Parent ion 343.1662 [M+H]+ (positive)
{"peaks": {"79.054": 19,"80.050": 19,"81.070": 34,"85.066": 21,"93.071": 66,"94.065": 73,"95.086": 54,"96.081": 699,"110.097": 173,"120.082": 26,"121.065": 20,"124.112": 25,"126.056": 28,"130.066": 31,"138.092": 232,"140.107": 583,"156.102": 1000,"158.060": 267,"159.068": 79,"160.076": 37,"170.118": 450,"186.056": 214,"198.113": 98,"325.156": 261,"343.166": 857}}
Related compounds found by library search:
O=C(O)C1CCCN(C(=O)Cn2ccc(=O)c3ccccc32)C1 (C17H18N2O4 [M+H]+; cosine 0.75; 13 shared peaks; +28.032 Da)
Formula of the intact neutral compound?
C19H22N2O4
What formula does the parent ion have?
C19H23N2O4+
Formula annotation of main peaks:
156.102 C8H14NO2+; 140.107 C8H14NO+; 96.081 C6H10N+
Does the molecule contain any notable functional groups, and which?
carboxylic acid, amide, benzene ring, pyridine
2D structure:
O=C(O)CC1CCCN(C(=O)Cn2ccc(=O)c3ccccc32)CC1
Structure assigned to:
2-{1-[2-(4-oxo-1,4-dihydroquinolin-1-yl)acetyl]azepan-4-yl}acetic acid
Which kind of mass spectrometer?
Bruker timsTOF Pro 2
Energy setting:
40 eV
Collision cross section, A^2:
178.3
